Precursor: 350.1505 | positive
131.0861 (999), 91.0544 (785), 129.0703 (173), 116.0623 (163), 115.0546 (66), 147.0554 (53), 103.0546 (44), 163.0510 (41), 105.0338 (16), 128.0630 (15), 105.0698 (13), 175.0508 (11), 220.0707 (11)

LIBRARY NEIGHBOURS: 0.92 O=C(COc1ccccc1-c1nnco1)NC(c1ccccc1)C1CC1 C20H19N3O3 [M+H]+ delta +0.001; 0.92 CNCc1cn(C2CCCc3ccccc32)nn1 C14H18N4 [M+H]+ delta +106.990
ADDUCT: [M+H]+
NEUTRAL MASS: 349.1426
FORMULA: C20H19N3O3
SMILES: O=C(COc1cccc(-c2nnco2)c1)NC(c1ccccc1)C1CC1
INSTRUMENT: Bruker timsTOF Pro 2
COLLISION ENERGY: 40 eV
CCS: 176.8
